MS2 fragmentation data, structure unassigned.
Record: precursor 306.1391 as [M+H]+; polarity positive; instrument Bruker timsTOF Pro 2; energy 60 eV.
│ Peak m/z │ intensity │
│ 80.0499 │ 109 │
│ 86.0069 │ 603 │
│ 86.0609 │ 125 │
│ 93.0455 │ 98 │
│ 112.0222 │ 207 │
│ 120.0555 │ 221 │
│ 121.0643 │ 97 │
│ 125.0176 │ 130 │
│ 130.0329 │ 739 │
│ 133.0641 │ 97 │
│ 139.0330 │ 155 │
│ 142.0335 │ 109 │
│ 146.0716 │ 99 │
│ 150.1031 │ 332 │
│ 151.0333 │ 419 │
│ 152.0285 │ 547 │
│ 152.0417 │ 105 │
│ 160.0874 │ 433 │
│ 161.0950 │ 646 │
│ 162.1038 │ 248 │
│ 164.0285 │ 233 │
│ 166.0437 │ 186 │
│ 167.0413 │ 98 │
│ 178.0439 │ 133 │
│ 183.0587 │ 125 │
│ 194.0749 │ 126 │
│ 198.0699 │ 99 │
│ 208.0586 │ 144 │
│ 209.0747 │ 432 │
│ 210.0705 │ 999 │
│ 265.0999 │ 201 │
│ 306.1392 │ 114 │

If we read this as [M+H]+, the neutral should be 306.1391 - 1.0073 = 305.1318 Da.
Candidates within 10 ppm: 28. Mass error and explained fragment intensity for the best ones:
C11H20FN5O2S -1.1 ppm, 85%
C14H19N5OS +2.6 ppm, 98%
C12H24N3O2PS -2.8 ppm, 87%
C11H17F2N5O3 +6.2 ppm, 82%
Since C14H19N5OS explains more fragment intensity than any rival, it was chosen (+2.6 ppm, RDBE 8).
My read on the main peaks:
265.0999 C11H15N5OS+, loss of C3H5
183.0587 C8H11N2OS+, loss of C6H9N3
152.0417 C7H8N2S+, loss of C7H12N3O
151.0333 C7H7N2S+, loss of C7H13N3O
139.0330 C6H7N2S+, loss of C8H13N3O
125.0176 C5H5N2S+, loss of C9H15N3O
120.0555 C6H6N3+, loss of C8H14N2OS
93.0455 C5H5N2+, loss of C9H15N3OS
86.0609 C4H8NO+, loss of C10H12N4S
Fragments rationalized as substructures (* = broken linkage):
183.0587 *c1sc(N2CCOCC2)nc1C
120.0555 *c1nnc2n1CCCC2
86.0609 *N1CCOCC1
Output: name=4-(4-methyl-5-{5H,6H,7H,8H-[1,2,4]triazolo[4,3-a]pyridin-3-yl}-1,3-thiazol-2-yl)morpholine; formula=C14H19N5OS; smiles=Cc1nc(N2CCOCC2)sc1-c1nnc2n1CCCC2
Heads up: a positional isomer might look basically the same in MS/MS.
